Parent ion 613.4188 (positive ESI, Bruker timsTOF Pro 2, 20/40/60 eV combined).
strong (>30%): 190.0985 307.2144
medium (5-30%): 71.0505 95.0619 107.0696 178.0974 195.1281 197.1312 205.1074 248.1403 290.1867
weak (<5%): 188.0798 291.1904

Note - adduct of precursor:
[2M+H]+
Write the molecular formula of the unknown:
C16H26N4O2
Output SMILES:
CC(C)OC1CC(NC2CCC(=O)NC2c2ccnn2C)C1
